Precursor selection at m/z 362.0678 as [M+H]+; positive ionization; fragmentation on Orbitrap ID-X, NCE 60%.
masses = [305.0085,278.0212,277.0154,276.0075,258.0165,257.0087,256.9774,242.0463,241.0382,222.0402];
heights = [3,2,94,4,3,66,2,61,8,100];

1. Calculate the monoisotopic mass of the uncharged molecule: 361.0605
2. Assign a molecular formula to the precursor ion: C15H13ClF4N3O+
3. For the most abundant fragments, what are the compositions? 277.0154 C11H6ClF4N2+, 257.0087 C11H5ClF3N2+, 242.0463 C11H6F4N2+
4. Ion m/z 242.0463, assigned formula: C11H6F4N2+
5. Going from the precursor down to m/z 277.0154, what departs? C4H7NO
6. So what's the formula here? C15H12ClF4N3O
7. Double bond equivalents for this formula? 9
8. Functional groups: amide; benzene ring; imidazole; trifluoromethyl; aryl fluoride; aryl chloride
9. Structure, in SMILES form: Cn1cc(C(F)(F)F)nc1-c1cc(C(=O)NC2CC2)c(Cl)cc1F
